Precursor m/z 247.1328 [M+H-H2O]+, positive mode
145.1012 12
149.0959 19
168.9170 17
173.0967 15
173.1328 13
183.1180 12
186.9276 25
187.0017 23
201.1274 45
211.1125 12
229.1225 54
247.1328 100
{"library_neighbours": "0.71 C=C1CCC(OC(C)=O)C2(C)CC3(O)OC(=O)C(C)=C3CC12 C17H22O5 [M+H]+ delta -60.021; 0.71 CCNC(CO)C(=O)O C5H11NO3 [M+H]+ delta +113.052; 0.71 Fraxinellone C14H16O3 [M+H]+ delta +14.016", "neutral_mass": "264.1362", "candidate_formulas": "C15H20O4 (-0.3 ppm), C10H21ClN4O2 (+3.0 ppm), C9H21N4O3P (+3.6 ppm), C12H21FO5 (-4.6 ppm); 8 CHNOPSFCl formulas within 5 ppm", "formula": "C15H20O4", "class": "Terpene lactones", "np_class": "Terpenoids / Sesquiterpenoids / Secogermacrane sesquiterpenoids", "groups": "lactone", "smiles": "C=C1C(=O)OCC1CC=C(C)CC1CC(C)C(=O)O1", "name": "(4R)-3-methylidene-4-[(E)-3-methyl-4-(4-methyl-5-oxooxolan-2-yl)but-2-enyl]oxolan-2-one", "reported_from": "Anthemis pseudocotula, Anthemis indurata, Anthemis cotula, Anthemis auriculata and others", "instrument": "Orbitrap ID-X", "collision_energy": "NCE 20%"}
